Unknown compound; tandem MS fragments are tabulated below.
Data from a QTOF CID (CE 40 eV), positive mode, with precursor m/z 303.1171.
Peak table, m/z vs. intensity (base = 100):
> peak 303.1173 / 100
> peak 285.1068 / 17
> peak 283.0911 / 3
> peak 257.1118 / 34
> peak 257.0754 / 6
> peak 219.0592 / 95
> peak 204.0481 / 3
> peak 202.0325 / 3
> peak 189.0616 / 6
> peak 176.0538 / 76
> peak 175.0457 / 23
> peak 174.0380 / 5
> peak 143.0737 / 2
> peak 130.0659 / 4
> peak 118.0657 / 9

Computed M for [M+H]+: 303.1171 - 1.0073 = 302.1098
With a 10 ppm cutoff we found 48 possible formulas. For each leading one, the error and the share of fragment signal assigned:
C7H20FN6O2PS +2.7 ppm, 99%
C10H17F3N2O5 +2.9 ppm, 92%
C16H18N2O2S +3.1 ppm, 99%
Parsimony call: C16H18N2O2S (+3.1 ppm, RDBE 9) beats C7H20FN6O2PS, which covers the fragments equally but needs more heteroatom kinds.
How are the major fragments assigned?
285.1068 C16H17N2OS+, loss of water (H2O)
257.1118 C15H17N2S+, loss of CH2O2
219.0592 C11H11N2OS+, loss of C5H8O
176.0538 C10H10NS+, loss of C6H9NO2
175.0457 C10H9NS+, loss of C6H10NO2
Give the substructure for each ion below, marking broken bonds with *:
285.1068 *C1CCCC1NC(=O)c1ccc(-c2ccncc2C)s1
219.0592 *NC(=O)c1ccc(-c2ccncc2C)s1
176.0538 *c1ccc(-c2ccncc2C)s1
175.0457 *c1ccc(-c2ccncc2C)s1
Note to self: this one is Cc1cnccc1-c1ccc(C(=O)NC2CCCC2O)s1, C16H18N2O2S.
